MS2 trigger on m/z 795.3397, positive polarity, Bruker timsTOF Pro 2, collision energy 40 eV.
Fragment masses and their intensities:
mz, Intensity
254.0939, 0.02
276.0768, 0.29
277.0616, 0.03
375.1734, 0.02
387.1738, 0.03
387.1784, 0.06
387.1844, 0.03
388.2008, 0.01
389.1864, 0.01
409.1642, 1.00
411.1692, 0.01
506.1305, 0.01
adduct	[2M+Na]+
formula	C23H22N4O2
precursor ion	C46H44N8NaO4+
rdbe	15
smiles	CC1Cc2ccccc2N1C(=O)c1cc(C(=O)N2c3ccccc3CC2C)[nH]n1
name	2-methyl-1-[5-(2-methyl-2,3-dihydro-1H-indole-1-carbonyl)-1H-pyrazole-3-carbonyl]-2,3-dihydro-1H-indole
